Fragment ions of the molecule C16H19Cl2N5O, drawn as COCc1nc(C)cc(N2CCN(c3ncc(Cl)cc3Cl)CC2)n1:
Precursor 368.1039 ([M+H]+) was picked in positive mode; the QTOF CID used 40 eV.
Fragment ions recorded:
# dominant (over 30%)
368.1052	188.9990	180.1139	135.0802
# intermediate (5 to 30%)
336.0790	295.0518	254.0250	230.0253	215.0145	212.9990	206.1297	200.9988	186.9829	174.9831	174.1033	162.1030	149.0949	148.0875	133.0761	107.0609
